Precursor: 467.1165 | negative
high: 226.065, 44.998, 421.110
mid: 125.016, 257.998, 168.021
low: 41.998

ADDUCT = [M+HCOO]-
CANDIDATE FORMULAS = C14H20F2N6O5S (-0.2 ppm), C19H23ClN4O3S (+0.8 ppm), C22H19ClF4N2 (+2.4 ppm), C17H14N10O4 (-3.9 ppm), C17H25ClF5O2P (-4.2 ppm); 121 CHNOPSFCl formulas within 5 ppm
FORMULA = C19H23ClN4O3S
PRECURSOR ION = C20H24ClN4O5S-
FRAGMENTS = 421.110 C19H22ClN4O3S-, 41.998 CNO-
NEUTRAL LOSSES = CH2O2 (formic acid from the adduct) to 421.110
SMILES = O=C(Cc1ccccc1Cl)NCCS(=O)(=O)N1CCN(c2ccccn2)CC1
INSTRUMENT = Orbitrap ID-X
COLLISION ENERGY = 20% (normalized)
